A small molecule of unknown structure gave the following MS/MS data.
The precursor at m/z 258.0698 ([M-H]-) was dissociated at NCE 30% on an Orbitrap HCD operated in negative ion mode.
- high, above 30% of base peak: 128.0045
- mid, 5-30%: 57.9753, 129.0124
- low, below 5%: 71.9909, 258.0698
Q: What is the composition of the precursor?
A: C13H12N3OS-
Q: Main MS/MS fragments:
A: 129.0124 C4H5N2OS-; 128.0045 C4H4N2OS-; 57.9753 CNS-
Q: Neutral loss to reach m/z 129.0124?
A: C9H7N
Q: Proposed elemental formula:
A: C13H13N3OS
Q: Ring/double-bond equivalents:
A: 9
Q: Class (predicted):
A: Amino acids, peptides, and analogues
Q: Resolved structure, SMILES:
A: CN1C(=O)C(Cc2c[nH]c3ccccc23)NC1=S
Q: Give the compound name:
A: Necrostatin-1
